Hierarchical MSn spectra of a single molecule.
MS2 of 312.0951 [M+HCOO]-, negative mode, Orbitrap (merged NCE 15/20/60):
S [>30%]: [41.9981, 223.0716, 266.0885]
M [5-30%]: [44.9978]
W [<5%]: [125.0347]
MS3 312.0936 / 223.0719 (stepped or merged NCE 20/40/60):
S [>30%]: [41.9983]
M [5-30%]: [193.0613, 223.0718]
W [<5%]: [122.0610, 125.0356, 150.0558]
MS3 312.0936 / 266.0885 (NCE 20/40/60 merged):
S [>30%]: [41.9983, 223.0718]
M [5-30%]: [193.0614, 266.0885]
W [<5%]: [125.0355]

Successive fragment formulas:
C11H14N5O6-, minus CH3N3O2 gives C10H11N2O4-
C11H14N5O6-, minus CH2O2 gives C10H12N5O4-
- Elemental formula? C10H13N5O4
- What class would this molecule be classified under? Nucleosides, nucleotides, and analogues > Pyrimidine nucleosides > Pyrimidine 2,3-dideoxyribonucleosides
- Translate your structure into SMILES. Cc1cn(C2CC(N=[N+]=[N-])C(CO)O2)c(=O)[nH]c1=O
- What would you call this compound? zidovudine [azt]
